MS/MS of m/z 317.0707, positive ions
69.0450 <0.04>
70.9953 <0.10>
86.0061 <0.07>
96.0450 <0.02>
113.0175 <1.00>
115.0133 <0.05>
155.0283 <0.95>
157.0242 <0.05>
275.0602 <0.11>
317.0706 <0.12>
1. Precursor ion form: [M+H]+
2. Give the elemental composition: C14H12N4O3S
3. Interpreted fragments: 275.0602 C12H11N4O2S+; 155.0283 C6H7N2OS+; 113.0175 C4H5N2S+
4. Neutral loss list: C2H2O (ketene) to 275.0602
5. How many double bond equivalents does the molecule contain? 11
6. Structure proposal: CC(=O)Nc1nc(Cn2c(-c3ccccc3)noc2=O)cs1
7. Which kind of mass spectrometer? Bruker timsTOF Pro 2
8. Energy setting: 20/40/60 eV combined
9. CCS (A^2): 172.1
